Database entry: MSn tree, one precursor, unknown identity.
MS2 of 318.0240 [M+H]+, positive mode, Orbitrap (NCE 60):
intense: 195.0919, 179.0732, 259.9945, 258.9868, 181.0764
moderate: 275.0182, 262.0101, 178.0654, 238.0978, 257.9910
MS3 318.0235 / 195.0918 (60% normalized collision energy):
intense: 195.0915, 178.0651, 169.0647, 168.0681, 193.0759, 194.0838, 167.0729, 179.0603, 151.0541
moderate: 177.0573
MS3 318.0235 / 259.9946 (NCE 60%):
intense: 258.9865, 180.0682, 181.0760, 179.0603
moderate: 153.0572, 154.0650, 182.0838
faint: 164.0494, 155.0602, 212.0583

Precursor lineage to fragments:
C14H13BrN3O+, minus CH2BrNO gives C13H11N2+
C14H13BrN3O+, minus C2H4NO gives C12H9BrN2+
FORMULA	C14H12BrN3O
SMILES	Nc1ncc(Br)cc1-c1ccc2c(c1)CCNC2=O
